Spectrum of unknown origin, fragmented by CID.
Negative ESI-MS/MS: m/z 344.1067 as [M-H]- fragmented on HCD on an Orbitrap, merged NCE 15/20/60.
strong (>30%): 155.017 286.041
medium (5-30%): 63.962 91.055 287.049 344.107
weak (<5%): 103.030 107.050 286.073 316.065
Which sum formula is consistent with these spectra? C17H19N3O3S
Best-matching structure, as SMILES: N(c1ccc2onc(CN(C)C)c2c1)S(=O)(=O)c1ccc(C)cc1
